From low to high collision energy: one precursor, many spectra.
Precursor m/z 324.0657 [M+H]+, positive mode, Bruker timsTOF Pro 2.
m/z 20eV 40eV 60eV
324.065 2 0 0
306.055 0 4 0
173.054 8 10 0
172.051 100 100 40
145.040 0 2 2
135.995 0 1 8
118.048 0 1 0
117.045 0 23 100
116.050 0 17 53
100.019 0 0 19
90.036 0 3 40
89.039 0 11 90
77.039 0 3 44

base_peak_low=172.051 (C9H6N3O+); base_peak_high=117.045 (C7H5N2+)
1. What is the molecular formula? C16H10ClN5O
2. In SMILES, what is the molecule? N#Cc1ccc(NC(=O)c2cnn(-c3ccccc3)n2)cc1Cl
